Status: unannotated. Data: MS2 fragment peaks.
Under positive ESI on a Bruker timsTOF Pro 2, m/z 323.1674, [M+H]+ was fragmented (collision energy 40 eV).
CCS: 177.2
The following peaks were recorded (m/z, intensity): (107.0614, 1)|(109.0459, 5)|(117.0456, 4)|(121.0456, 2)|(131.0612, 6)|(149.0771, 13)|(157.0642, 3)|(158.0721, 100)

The [M+H]+ assignment implies a neutral mass of 323.1674 - 1.0073 = 322.1601 Da.
33 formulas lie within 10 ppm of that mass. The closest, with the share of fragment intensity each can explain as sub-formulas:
C16H20F2N4O -1.2 ppm, 100%
C19H19FN4 +2.3 ppm, 100%
C11H18N10O2 -4.0 ppm, 95%
C16H23FN4S -8.1 ppm, 100%
Rather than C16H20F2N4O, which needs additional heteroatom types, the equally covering C19H19FN4 is selected (+2.3 ppm, RDBE 12).
Reading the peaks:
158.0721 C9H8N3+, loss of C10H12FN
157.0642 C9H7N3+, loss of C10H13FN
149.0771 C10H10F+, loss of C9H10N4
131.0612 C8H7N2+, loss of C11H13FN2
117.0456 C7H5N2+, loss of C12H15FN2
109.0459 C7H6F+, loss of C12H14N4; fluorobenzyl
Each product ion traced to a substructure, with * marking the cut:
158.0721 *C(c1cccnc1)c1ncc[nH]1
157.0642 *C(c1cccnc1)c1ncc[nH]1
149.0771 *CC1(c2cccc(F)c2)CC1
117.0456 *CNC(*)c1cccnc1
Structure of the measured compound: {[1-(3-fluorophenyl)cyclopropyl]methyl}[(1H-imidazol-2-yl)(pyridin-3-yl)methyl]amine, C19H19FN4, Fc1cccc(C2(CNC(c3cccnc3)c3ncc[nH]3)CC2)c1.
